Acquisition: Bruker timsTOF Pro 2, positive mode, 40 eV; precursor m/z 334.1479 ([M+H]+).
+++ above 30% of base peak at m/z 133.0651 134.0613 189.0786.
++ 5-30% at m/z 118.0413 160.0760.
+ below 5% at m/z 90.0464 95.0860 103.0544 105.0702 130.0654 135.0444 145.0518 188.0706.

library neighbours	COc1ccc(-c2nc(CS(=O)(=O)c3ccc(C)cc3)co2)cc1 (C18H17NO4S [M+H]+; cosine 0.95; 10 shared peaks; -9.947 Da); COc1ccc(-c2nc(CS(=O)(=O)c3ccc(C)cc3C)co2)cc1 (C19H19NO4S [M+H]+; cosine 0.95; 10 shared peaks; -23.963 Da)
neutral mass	333.1399
formula	C18H23NO3S
fragments	189.0786 C11H11NO2+; 188.0706 C11H10NO2+; 160.0760 C10H10NO+; 134.0613 C8H8NO+
groups	methoxy; benzene ring
smiles	COc1ccc(-c2nc(CS(=O)CC3CCCCC3)co2)cc1
